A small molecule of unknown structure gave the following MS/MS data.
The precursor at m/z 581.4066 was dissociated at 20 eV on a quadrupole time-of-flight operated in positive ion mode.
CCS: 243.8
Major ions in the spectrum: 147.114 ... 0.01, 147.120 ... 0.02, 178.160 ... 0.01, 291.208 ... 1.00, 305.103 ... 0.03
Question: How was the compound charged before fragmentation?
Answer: [2M+H]+
Question: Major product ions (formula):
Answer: 291.208 C17H27N2O2+
Question: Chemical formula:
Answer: C17H26N2O2
Question: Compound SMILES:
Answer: CN(Cc1ccc(C(C)(C)C)cc1)C(=O)C1COCCN1
